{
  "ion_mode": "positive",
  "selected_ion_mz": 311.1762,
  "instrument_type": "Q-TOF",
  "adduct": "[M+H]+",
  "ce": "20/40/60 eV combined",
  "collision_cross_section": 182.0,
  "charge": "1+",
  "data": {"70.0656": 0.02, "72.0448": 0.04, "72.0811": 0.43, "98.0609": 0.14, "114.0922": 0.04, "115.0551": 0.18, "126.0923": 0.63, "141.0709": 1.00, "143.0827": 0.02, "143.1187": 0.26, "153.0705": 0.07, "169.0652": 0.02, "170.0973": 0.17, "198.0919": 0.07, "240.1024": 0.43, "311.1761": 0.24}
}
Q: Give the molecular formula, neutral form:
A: C19H22N2O2
Q: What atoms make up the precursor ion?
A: C19H23N2O2+
Q: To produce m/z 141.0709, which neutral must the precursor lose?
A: C8H14N2O2
Q: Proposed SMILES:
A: c1(CC(=O)NCCC(=O)N2CCCC2)ccc2ccccc2c1
